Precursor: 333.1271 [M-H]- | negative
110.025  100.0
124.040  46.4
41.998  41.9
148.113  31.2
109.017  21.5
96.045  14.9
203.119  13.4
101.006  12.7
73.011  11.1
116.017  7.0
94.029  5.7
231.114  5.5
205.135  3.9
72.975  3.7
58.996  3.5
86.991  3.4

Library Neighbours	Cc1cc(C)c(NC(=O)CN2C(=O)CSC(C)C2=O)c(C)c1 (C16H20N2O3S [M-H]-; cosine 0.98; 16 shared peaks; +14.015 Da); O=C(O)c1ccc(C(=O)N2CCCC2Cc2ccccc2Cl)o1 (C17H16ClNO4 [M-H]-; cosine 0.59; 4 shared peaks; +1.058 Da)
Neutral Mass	334.1351
Candidate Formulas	C14H20F2N2O5 (+1.0 ppm), C17H22N2O3S (-2.2 ppm), C17H19FN2O4 (+4.5 ppm); 34 CHNOPSFCl formulas within 5 ppm
Formula	C17H22N2O3S
Precursor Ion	C17H21N2O3S-
Smiles	N(C(=O)CN1C(=O)CSC(C)C1=O)c1ccc(CCCC)cc1
Name	N-(4-butylphenyl)-2-(2-methyl-3,5-dioxothiomorpholin-4-yl)acetamide
Instrument	Orbitrap ID-X
Collision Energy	60% (normalized)
